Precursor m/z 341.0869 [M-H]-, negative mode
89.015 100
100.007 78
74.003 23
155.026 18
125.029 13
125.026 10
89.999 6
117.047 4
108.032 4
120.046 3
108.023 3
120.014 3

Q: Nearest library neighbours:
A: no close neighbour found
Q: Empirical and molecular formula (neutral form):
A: C14H13F3N4O3
Q: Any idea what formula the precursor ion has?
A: C14H12F3N4O3-
Q: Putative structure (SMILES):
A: Cc1nn(C(F)F)c(C)c1CC(=O)Nc1ccc(F)cc1[N+](=O)[O-]
Q: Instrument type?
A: Bruker timsTOF Pro 2
Q: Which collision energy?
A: 60 eV
Q: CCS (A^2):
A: 172.8
